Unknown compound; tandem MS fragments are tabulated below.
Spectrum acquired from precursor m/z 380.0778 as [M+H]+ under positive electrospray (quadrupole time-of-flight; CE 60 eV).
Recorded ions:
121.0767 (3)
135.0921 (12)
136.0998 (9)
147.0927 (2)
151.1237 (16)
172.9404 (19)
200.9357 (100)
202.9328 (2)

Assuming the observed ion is [M+H]+, M is 380.0778 - 1.0073 = 379.0705 Da.
Elemental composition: C17H19BrFN3O, +2.6 ppm, RDBE 9.
Peak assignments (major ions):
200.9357 C7H3BrFO+, loss of C10H17N3
172.9404 C6H3BrF+, loss of C11H17N3O
136.0998 C8H12N2+, loss of C9H8BrFNO
135.0921 C8H11N2+, loss of C9H9BrFNO
Matched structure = 5-(4-bromo-2-fluorobenzoyl)-1-methyl-2-(propan-2-yl)-1H,4H,5H,6H,7H-imidazo[4,5-c]pyridine, C17H19BrFN3O, CC(C)c1nc2c(n1C)CCN(C(=O)c1ccc(Br)cc1F)C2
